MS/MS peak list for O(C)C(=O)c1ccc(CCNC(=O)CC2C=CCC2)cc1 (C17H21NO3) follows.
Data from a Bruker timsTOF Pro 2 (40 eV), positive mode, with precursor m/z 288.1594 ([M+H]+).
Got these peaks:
91.055 19
103.055 27
117.070 8
119.086 7
130.066 6
131.050 100
148.076 7
163.076 24
